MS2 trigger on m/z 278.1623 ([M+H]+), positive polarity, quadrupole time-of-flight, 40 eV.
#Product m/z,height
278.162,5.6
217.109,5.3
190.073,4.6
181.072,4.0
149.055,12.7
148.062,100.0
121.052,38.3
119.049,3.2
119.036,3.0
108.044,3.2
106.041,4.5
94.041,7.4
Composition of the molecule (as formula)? C13H19N5O2
What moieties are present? methoxy, aniline nitrogen, pyrimidine
Name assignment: 2-(methoxymethyl)-5-[5-(2-methylbutyl)-1,2,4-oxadiazol-3-yl]pyrimidin-4-amine
Proposed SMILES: CCC(C)Cc1nc(-c2cnc(COC)nc2N)no1
